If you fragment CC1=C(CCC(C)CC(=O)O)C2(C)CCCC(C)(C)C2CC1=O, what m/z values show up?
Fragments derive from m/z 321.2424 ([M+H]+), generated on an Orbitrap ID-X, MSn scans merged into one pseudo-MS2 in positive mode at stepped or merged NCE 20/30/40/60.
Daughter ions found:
321.2431 Th / 80.1 | 303.2325 Th / 100.0 | 285.2219 Th / 16.1 | 275.2375 Th / 23.3 | 257.2269 Th / 13.2 | 128.0621 Th / 12.1 | 123.1168 Th / 14.7 | 119.0855 Th / 11.6 | 109.1011 Th / 24.2 | 107.0854 Th / 14.2
95.0854 Th / 17.3 | 93.0697 Th / 14.8 | 81.0698 Th / 21.8 | 69.0697 Th / 25.5 | 67.0541 Th / 16.8 | 55.0541 Th / 16.3
